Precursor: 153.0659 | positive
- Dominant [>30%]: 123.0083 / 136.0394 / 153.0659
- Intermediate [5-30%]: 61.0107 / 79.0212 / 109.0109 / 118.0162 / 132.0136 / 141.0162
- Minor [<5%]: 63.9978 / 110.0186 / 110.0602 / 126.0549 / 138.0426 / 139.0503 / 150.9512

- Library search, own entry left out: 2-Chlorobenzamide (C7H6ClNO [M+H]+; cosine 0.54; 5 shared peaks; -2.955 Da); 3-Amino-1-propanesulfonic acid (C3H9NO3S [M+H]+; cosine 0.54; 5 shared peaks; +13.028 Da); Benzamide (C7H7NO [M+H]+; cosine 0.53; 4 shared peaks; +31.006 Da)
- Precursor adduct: [M+H]+
- Possible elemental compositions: C7H8N2O2 (+0.3 ppm)
- What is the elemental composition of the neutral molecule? C7H8N2O2
- Which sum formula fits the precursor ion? C7H9N2O2+
- How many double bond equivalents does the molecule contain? 5
- Instrument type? Orbitrap ID-X
- Energy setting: 20% (normalized)
